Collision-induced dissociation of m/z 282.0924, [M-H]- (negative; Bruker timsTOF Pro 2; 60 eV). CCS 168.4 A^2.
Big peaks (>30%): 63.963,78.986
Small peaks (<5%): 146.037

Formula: C12H17N3O3S
What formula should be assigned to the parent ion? C12H16N3O3S-
Precursor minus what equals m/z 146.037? C5H12O2S
Annotated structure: S(C)(=O)(=O)C1(C(=O)Nc2cnc(C(C)C)nc2)CC1
